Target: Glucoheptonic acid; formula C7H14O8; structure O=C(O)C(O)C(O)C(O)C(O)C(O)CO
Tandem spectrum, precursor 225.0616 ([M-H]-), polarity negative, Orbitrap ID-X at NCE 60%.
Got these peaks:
BIG PEAKS (> 30 %) | 59.0133 [C2H3O2-]	75.0082 [C2H3O3-]
MID-SIZE PEAKS (5–30 %) | 41.0028 [C2HO-]	44.9977 [CHO2-]	55.0184 [C3H3O-]	57.0341 [C3H5O-]	71.0133 [C3H3O2-]	72.9926 [C2HO3-]	85.0289 [C4H5O2-]
SMALL PEAKS (≤ 5 %) | 43.0185 [C2H3O-]	87.0082 [C3H3O3-]
